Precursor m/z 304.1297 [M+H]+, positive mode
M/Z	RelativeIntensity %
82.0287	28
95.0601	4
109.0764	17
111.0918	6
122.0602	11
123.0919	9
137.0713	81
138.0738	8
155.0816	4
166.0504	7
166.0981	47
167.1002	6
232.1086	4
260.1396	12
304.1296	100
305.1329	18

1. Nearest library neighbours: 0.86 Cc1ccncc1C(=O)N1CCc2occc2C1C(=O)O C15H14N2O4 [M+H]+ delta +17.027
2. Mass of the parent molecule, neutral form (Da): 303.1219
3. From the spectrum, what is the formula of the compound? C15H17N3O4
4. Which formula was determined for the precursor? C15H18N3O4+
5. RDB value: 9
6. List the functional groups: carboxylic acid; amide; furan; pyrazole
7. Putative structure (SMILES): CCc1nn(C)cc1C(=O)N1CCc2occc2C1C(=O)O
8. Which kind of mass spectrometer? Bruker timsTOF Pro 2
9. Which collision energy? 20/40/60 eV combined
10. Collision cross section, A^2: 172.2
